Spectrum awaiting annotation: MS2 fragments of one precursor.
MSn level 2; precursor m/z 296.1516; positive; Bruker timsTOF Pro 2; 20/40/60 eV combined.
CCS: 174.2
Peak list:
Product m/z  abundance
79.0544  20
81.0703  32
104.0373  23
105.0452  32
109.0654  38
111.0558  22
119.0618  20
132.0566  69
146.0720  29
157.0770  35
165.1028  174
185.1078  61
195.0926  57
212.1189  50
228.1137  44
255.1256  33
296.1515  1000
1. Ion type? [M+H]+
2. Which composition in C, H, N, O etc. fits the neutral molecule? C16H17N5O
3. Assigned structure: Cc1nnc(C23CCCC2CN(c2cnccc2C#N)C3)o1
